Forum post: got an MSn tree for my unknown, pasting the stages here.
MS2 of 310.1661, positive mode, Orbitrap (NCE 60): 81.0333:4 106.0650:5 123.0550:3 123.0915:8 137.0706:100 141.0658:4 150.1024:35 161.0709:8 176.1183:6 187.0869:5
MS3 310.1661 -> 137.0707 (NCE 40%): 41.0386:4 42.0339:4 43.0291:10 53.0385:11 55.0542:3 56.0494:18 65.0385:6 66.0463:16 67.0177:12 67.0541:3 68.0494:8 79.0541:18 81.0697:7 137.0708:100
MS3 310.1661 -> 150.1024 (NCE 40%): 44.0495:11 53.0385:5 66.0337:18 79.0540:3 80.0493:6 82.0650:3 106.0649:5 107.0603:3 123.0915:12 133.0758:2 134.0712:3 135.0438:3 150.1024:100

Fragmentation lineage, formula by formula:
C17H20N5O+ -(C10H11N3)-> C7H9N2O+
C17H20N5O+ -(C9H8N2O)-> C8H12N3+
ADDUCT	[M+H]+
FORMULA	C17H19N5O
SMILES	Cc1nn(C)c(C)c1C(=O)N1CC(n2cnc3ccccc32)C1
